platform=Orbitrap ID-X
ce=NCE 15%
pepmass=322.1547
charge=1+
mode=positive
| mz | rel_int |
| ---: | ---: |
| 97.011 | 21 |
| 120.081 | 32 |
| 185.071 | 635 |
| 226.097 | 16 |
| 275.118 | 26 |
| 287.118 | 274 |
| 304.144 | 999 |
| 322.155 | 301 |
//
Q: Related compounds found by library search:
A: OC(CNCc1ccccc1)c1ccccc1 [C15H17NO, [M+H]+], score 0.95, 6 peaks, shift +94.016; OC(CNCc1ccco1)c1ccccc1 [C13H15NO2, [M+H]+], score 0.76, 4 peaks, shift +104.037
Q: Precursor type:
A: [M+H]+
Q: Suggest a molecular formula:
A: C19H19N3O2
Q: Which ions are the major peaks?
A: 304.144 C19H18N3O+, 287.118 C19H15N2O+, 185.071 C11H9N2O+
Q: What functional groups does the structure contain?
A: alcohol, secondary amine, benzene ring, pyrimidine
Q: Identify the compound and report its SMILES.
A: OC(CNCc1cccc(Oc2ncccn2)c1)c1ccccc1
